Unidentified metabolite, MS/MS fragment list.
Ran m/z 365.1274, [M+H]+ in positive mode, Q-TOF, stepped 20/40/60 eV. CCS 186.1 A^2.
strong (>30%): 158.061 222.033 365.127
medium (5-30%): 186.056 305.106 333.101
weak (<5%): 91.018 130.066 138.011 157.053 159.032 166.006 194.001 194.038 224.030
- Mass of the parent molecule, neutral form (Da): 364.1190
- Which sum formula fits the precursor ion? C18H22ClN2O4+
- Fragment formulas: 222.033 C11H9ClNO2+, 186.056 C11H8NO2+, 158.061 C10H8NO+
- Assign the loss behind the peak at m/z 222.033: C7H13NO2
- Neutral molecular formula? C18H21ClN2O4
- Functional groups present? ester, amide, lactam, methoxy, benzene ring, piperidine, aryl chloride
- Translate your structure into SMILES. COC(=O)C1CCN(C(=O)c2ccc(Cl)c(N3CCCC3=O)c2)CC1
